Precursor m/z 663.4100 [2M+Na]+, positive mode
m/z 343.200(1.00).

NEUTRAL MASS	320.2100
FORMULA	C18H28N2O3
PRECURSOR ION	C36H56N4NaO6+
FRAGMENTS	343.200 C18H28N2NaO3+
INSTRUMENT	Bruker timsTOF Pro 2
COLLISION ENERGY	40 eV
CCS	247.2
